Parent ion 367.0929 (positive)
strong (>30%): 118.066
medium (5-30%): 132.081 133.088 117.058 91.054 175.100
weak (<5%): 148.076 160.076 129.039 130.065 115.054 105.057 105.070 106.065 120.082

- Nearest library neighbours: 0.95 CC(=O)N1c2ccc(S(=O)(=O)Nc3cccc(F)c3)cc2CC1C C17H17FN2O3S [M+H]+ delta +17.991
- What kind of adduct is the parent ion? [M+H]+
- What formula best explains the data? C17H16F2N2O3S
- Exercise: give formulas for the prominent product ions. 133.088 C9H11N+, 132.081 C9H10N+, 118.066 C8H8N+, 117.058 C8H7N+, 91.054 C7H7+
- Best-matching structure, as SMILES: CC(=O)N1c2ccc(S(=O)(=O)Nc3ccc(F)c(F)c3)cc2CC1C
- Which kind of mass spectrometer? Bruker timsTOF Pro 2
- Energy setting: 60 eV
- Collision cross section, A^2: 186.8
